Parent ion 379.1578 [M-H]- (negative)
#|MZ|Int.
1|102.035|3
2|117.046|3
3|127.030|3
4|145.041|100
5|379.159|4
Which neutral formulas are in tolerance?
C21H21FN4O2 (+0.6 ppm), C14H27F3O8 (-1.9 ppm), C19H26FN2O3P (-3.8 ppm), C10H25N10O2PS (+8.0 ppm), C18H25FN4O2S (-8.3 ppm); 95 CHNOPSFCl formulas within 10 ppm
Based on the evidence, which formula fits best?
C21H21FN4O2
Parent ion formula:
C21H20FN4O2-
Which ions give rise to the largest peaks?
145.041 C8H5N2O-, 127.030 C8H3N2-
Predicted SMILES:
Cc1cc(F)ccc1N1CCCC(NC(=O)c2n[nH]c(=O)c3ccccc23)C1
MS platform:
Bruker timsTOF Pro 2
Collision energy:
40 eV
Collision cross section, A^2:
198.5
